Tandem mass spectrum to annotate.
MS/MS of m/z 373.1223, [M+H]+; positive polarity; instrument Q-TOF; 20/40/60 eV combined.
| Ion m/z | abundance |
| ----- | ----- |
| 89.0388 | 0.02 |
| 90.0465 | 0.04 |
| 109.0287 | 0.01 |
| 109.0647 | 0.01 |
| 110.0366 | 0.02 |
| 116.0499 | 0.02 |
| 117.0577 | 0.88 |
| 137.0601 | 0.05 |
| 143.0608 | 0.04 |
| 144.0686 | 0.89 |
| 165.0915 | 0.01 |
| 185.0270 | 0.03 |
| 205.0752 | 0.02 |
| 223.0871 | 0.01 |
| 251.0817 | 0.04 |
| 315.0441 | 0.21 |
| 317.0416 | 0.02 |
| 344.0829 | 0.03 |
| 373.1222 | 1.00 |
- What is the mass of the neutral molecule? 372.1144
- Write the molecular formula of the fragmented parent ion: C19H21N2O4S+
- Major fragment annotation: 315.0441 C15H11N2O4S+, 144.0686 C9H8N2+, 143.0608 C9H7N2+, 137.0601 C8H9O2+, 90.0465 C7H6+
- What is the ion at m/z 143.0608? C9H7N2+
- How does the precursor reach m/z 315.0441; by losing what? C4H10
- MolecularFormula: C19H20N2O4S
- Anyone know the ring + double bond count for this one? 11
- Functional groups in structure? sulfonamide; benzene ring; pyridine
- Known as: 2,5-diethoxy-N-(quinolin-3-yl)benzene-1-sulfonamide
- Write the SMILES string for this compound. CCOc1ccc(OCC)c(S(=O)(=O)Nc2cnc3ccccc3c2)c1
